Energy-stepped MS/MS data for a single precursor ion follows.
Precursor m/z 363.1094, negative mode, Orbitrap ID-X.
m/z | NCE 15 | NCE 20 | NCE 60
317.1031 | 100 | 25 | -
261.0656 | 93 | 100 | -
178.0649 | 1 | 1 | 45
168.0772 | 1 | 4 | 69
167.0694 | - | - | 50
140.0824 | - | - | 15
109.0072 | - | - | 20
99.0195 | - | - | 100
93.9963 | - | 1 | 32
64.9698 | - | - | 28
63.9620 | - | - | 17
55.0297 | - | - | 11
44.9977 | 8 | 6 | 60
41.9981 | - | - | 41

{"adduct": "[M+HCOO]-", "formula": "C10H18N6O4S", "smiles": "CNS(=O)(=O)N1CCN(C(=O)Cn2ncn(C)c2=O)CC1"}
